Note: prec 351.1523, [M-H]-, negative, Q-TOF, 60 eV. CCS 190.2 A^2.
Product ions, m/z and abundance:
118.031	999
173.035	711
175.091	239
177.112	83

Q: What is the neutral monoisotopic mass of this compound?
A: 352.1587
Q: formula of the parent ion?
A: C21H20FN2O2-
Q: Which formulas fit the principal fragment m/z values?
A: 173.035 C9H5N2O2-
Q: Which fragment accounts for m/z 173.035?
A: C9H5N2O2-
Q: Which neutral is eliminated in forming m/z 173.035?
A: C12H15F
Q: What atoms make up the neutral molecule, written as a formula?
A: C21H21FN2O2
Q: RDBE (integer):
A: 12
Q: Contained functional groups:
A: amide; lactam; benzene ring; aryl fluoride
Q: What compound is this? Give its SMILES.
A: O=C1NCc2ccc(NC(=O)C3(c4cccc(F)c4)CCCCC3)cc21
